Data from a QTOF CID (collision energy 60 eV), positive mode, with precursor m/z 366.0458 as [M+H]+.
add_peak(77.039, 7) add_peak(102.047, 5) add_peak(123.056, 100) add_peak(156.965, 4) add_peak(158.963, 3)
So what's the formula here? C15H16BrN3O3. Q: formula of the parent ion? C15H17BrN3O3+. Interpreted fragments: 123.056 C6H7N2O+, 102.047 C8H6+, 77.039 C6H5+. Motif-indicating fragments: 77.039 = phenyl. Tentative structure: Cc1cc(C(=O)NC(CC(=O)O)c2cccc(Br)c2)nn1C.
